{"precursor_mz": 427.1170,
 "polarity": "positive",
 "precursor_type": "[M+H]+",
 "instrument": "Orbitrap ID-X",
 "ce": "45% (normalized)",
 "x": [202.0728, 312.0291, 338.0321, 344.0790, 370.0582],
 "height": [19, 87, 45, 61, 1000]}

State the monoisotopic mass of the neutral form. 426.1095
Candidate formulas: C14H18F4N6O3S (0.0 ppm), C21H19ClN4O4 (+0.6 ppm), C22H14F4N4O (-1.5 ppm), C21H21F3O4S (-3.6 ppm); 133 CHNOPSFCl formulas within 5 ppm
Composition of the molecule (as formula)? C21H19ClN4O4
Assigned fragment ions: 370.0582 C18H13ClN3O4+, 344.0790 C17H15ClN3O3+, 338.0321 C17H9ClN3O3+
What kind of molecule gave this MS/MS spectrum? Quinolines and derivatives / Quinoline carboxamides
Propose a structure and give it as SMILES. COc1cc2nccc(Oc3ccc(NC(=O)NC4CC4)c(Cl)c3)c2cc1C(N)=O
Chemical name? Lenvatinib
